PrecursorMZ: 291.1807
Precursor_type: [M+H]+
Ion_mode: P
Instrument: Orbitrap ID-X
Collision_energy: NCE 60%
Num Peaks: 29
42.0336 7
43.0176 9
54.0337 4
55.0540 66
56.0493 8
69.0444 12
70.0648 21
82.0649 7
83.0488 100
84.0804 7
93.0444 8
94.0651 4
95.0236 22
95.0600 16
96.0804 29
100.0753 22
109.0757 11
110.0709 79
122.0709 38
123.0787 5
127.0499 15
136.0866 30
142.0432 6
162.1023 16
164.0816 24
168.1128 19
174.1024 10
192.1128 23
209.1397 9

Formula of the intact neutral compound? C15H22N4O2. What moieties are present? amide, pyrimidine. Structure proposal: n1ccc(NC2COCCC2NC(=O)C2CC2C)nc1C.
